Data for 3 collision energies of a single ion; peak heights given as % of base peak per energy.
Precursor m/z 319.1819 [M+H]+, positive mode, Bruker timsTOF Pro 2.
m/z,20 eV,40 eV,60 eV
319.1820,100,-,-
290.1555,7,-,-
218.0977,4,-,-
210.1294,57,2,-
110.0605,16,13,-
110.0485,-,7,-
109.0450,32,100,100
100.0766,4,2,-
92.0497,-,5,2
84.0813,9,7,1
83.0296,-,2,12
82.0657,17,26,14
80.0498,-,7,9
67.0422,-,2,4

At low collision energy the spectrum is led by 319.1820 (C18H24FN2O2+); at high energy, 109.0450 (C7H6F+) takes over.
Q: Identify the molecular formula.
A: C18H23FN2O2
Q: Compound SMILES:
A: Fc1ccc(COC2CCN(C(=O)C3C4CNCC43)CC2)cc1
